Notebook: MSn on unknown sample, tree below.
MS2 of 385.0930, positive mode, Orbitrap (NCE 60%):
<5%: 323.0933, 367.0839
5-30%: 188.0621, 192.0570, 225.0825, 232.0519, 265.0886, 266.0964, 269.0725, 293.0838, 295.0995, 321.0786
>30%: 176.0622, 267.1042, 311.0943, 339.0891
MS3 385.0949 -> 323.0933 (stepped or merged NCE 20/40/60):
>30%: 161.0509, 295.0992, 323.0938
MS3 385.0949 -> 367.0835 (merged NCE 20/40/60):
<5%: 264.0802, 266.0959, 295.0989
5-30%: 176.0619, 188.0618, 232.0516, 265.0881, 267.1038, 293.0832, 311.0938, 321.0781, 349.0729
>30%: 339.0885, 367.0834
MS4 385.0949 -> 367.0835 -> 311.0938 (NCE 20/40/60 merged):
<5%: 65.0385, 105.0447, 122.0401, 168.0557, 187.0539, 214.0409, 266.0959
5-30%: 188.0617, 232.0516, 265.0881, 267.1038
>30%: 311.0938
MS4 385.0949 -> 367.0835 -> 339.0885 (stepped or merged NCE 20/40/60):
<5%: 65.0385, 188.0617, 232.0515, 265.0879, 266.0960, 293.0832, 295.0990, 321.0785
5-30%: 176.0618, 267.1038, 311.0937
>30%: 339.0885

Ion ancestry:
C18H14FN4O5+ -(CH2O3)-> C17H12FN4O2+
C18H14FN4O5+ -(H2O)-> C18H12FN4O4+ -(C2O2)-> C16H12FN4O2+
C18H14FN4O5+ -(H2O)-> C18H12FN4O4+ -(CO)-> C17H12FN4O3+
- Adduct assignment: [M+H]+
- Suggest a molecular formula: C18H13FN4O5
- What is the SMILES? OC(=O)c1cc(Nc2ncc(F)c(Nc3ccc(C(=O)O)cc3)n2)ccc1O
